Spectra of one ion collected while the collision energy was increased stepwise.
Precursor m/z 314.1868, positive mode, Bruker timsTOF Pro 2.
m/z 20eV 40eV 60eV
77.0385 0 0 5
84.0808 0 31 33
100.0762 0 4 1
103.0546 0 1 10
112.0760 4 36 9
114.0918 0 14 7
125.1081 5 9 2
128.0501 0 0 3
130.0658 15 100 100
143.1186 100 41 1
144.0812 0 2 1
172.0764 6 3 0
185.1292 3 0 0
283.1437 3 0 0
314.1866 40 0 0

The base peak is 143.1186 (C7H15N2O+) when the collision energy is low and 130.0658 (C9H8N+) when it is high.
adduct	[M+H]+
fragments	143.1186 C7H15N2O+, 130.0658 C9H8N+, 114.0918 C6H12NO+, 112.0760 C6H10NO+, 84.0808 C5H10N+
formula	C18H23N3O2
smiles	CNC(=O)C1CCCN(C(=O)CCc2c[nH]c3ccccc23)C1
